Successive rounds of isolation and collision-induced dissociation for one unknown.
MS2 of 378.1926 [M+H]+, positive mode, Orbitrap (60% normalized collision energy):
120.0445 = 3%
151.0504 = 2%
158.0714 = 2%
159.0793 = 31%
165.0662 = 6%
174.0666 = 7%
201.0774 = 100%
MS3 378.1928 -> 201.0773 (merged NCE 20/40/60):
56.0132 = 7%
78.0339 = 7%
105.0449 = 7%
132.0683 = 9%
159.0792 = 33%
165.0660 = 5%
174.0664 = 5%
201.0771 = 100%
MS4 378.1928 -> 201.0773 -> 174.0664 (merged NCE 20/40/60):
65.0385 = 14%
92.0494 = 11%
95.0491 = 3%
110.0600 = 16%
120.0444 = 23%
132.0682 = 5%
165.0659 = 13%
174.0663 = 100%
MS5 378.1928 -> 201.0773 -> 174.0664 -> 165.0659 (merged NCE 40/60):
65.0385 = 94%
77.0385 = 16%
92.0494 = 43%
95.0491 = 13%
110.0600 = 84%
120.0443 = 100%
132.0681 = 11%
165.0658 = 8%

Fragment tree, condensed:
C21H24N5O2+ -(C11H15NO)-> C10H9N4O+ -(CHN)-> C9H8N3O+
Formula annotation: C21H23N5O2
Structure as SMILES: CC1CN(C(=O)NCc2ccc(-n3ccnc3)nc2)CC(c2ccccc2)O1
